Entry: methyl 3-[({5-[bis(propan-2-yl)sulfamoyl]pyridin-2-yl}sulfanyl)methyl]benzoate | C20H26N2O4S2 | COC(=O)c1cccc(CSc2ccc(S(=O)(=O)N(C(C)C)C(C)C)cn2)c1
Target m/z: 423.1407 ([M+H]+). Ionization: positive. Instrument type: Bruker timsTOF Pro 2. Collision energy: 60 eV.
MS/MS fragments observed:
119.0495 100 C8H7O+
149.0603 74 C9H9O2+
91.0543 69 C7H7+
90.0465 8 C7H6+
198.0374 7 C12H8NS+
106.0413 6 C7H6O+
118.0417 6 C8H6O+
167.0733 5
199.0447 5
89.0386 5 C7H5+
121.0631 4
105.0337 4 C7H5O+
246.0464 3
166.0656 3
227.0405 3
171.0271 3
154.0655 3
65.0388 3 C5H5+
77.0385 2 C6H5+
122.0188 2 C7H6S+
CCS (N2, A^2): 197.1
